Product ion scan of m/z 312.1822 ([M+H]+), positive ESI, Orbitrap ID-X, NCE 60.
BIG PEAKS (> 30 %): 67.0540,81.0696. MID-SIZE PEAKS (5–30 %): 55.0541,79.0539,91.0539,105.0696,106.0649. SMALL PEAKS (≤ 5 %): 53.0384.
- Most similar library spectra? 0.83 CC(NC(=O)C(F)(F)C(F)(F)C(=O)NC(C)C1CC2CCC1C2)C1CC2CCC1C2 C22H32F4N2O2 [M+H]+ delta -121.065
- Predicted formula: C17H21N5O
- Which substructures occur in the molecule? amide, benzene ring
- Please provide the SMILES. O=C(Nc1ccccc1-c1nn[nH]n1)C1CCC(C2CC2)CC1
